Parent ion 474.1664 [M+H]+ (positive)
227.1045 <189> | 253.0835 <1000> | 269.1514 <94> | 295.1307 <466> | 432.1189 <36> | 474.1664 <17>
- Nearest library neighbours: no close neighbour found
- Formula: C22H19F4N7O
- Which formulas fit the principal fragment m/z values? 432.1189 C19H14F4N7O+
- Neutral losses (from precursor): C3H6 (propene) to 432.1189
- Groups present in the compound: urea, benzene ring, pyrazole, pyrimidine, trifluoromethyl, aryl fluoride
- Give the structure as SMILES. CC(C)n1nc(-c2ccc(NC(=O)Nc3cc(C(F)(F)F)ccc3F)cc2)c2c(N)ncnc21
- Compound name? AD80
- Instrument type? Orbitrap ID-X
- Collision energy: 45% (normalized)
